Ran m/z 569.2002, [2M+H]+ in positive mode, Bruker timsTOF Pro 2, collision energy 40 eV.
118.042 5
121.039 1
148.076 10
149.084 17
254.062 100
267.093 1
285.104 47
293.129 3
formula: C16H13FN2O2
smiles: CNC(=O)c1ccc(COc2cccc(F)c2C#N)cc1
name: 4-[(2-cyano-3-fluorophenoxy)methyl]-N-methylbenzamide
